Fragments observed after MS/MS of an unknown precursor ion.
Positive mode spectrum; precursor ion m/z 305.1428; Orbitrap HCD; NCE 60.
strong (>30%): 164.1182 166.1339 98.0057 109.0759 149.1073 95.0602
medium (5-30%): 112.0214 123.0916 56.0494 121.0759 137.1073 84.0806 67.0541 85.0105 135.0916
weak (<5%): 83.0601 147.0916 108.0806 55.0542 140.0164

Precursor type [M+H]+; M(neutral) = 305.1428 - 1.0073 = 304.1355 Da.
Neutral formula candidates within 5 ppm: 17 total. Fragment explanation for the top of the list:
C15H20N4OS -0.9 ppm, 100%
C12H18F2N4O3 +2.7 ppm, 81%
C8H17FN10S +4.2 ppm, 99%
C12H21FN4O2S -4.6 ppm, 100%
Fragment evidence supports C15H20N4OS and C12H21FN4O2S equally; accepted formula C15H20N4OS at -0.9 ppm with RDBE 8.
Identify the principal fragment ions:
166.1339 C9H16N3+, loss of C6H5NOS
164.1182 C9H14N3+, loss of C6H7NOS
149.1073 C9H13N2+, loss of C6H8N2OS
123.0916 C7H11N2+, loss of C8H10N2OS
112.0214 C5H6NS+, loss of C10H15N3O
109.0759 C6H9N2+, loss of C9H12N2OS
98.0057 C4H4NS+, loss of C11H17N3O
95.0602 C5H7N2+, loss of C10H14N2OS
56.0494 C3H6N+, loss of C12H15N3OS
Which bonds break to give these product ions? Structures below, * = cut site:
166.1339 *N1CCC(c2cc(C)[nH]n2)CC1
164.1182 *N1CCC(c2cc(C)[nH]n2)CC1
149.1073 *CCC(CC*)c1cc(C)[nH]n1
112.0214 *CCc1cncs1
It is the C15H20N4OS compound drawn as Cc1cc(C2CCN(C(=O)CCc3cncs3)CC2)n[nH]1.
